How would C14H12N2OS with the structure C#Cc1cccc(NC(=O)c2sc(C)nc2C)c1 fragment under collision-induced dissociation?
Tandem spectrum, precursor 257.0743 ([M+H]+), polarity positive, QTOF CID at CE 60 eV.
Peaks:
strong (>30%): 73.0107 114.0374 [C5H8NS+] 70.9953 101.0393 [C8H5+] 89.0387 75.0232 [C6H3+]
medium (5-30%): 112.0225 [C5H6NS+] 121.0450
Collision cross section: 159.4
